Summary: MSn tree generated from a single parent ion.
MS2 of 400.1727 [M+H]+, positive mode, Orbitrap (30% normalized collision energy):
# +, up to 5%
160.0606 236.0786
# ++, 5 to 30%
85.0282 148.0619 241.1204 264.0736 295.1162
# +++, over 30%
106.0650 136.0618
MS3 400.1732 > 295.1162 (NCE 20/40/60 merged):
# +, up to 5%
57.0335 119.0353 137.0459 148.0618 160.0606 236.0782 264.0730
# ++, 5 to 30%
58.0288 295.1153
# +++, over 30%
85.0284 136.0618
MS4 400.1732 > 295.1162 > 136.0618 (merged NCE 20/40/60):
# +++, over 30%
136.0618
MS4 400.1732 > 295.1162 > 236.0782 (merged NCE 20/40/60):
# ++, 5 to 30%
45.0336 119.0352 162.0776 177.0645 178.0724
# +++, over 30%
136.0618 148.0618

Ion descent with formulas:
C18H22N7O4+ -(C7H7N)-> C11H15N6O4+ -(C6H9NO4)-> C5H6N5+
C18H22N7O4+ -(C7H7N)-> C11H15N6O4+ -(C2H5NO)-> C9H10N5O3+
{"formula": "C18H21N7O4", "class": "Nucleosides, nucleotides, and analogues > Purine nucleosides", "smiles": "CNC(=O)C1OC(n2cnc3c(NCc4ccc(N)cc4)ncnc32)C(O)C1O", "name": "Ab-meca"}
